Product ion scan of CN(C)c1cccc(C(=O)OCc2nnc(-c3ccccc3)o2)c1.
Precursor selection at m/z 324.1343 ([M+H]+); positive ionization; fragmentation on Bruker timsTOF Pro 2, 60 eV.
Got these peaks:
S >30%: 77.039 [C6H5+] / 164.071 [C9H10NO2+]
M 5-30%: 103.055 [C8H7+] / 106.066 [C7H8N+] / 120.081 [C8H10N+] / 150.055 [C8H8NO2+] / 151.063 [C8H9NO2+]
